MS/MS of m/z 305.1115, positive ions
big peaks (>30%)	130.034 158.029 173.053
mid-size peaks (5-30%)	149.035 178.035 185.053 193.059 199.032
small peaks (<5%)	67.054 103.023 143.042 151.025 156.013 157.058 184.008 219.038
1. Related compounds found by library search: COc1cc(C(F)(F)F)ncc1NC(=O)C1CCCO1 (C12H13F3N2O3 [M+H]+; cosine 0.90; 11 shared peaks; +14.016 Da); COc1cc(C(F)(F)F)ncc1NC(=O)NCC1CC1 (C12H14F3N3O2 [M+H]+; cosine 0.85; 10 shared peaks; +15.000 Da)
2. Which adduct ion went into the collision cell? [M+H]+
3. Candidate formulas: C13H15F3N2O3 (+2.5 ppm), C12H20ClF3O3 (-3.6 ppm), C16H20N2S2 (-8.4 ppm); 48 CHNOPSFCl formulas within 10 ppm
4. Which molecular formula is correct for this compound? C13H15F3N2O3
5. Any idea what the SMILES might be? COc1cc(C(F)(F)F)ncc1NC(=O)C1CCCOC1
6. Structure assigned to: N-[4-methoxy-6-(trifluoromethyl)pyridin-3-yl]oxane-3-carboxamide
7. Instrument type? Bruker timsTOF Pro 2
8. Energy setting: 60 eV
9. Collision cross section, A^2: 164.6
